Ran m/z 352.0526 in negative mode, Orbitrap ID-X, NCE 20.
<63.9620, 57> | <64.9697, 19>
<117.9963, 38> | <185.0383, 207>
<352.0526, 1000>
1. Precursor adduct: [M-H]-
2. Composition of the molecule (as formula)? C15H16ClN3O3S
3. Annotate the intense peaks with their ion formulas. 185.0383 C7H9N2O2S-; 63.9620 O2S-
4. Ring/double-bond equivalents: 9
5. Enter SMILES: Cc1ccc(Cl)cc1NC(=O)c1c2c(nn1C)CCS(=O)(=O)C2
